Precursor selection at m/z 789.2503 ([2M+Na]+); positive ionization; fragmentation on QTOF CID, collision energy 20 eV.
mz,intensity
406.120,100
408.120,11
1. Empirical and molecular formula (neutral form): C20H21N3O3S
